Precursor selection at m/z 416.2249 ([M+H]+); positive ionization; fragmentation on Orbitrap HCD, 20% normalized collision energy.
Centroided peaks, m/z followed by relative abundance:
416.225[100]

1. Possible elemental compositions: C16H37N3O5S2 (+0.4 ppm), C25H26FN5 (+1.0 ppm), C18H32F3NO6 (-1.3 ppm), C21H31F2NO5 (+1.4 ppm), C22H27F2N5O (-1.8 ppm); 37 CHNOPSFCl formulas within 5 ppm
2. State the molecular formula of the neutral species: C22H27F2N5O
